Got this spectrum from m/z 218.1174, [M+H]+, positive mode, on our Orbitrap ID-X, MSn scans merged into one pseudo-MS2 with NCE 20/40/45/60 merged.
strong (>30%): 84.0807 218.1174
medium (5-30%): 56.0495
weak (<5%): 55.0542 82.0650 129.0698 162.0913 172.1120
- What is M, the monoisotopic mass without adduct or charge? 217.1103
- Neutral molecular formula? C13H15NO2
- Formula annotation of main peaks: 84.0807 C5H10N+; 82.0650 C5H8N+; 56.0495 C3H6N+
- Fingerprint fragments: 84.0807 = tetrahydropyridinium (piperidine type)
- Superclass/class: Organoheterocyclic compounds > Indolizidines
- Natural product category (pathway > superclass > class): Alkaloids > Lysine alkaloids
- Top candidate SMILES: O=C1C=C2C=CC3CC2(O1)C1CCCCN31
- Molecule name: Securinine
- Occurs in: Flueggea suffruticosa, Flueggea virosa, Margaritaria indica, among others
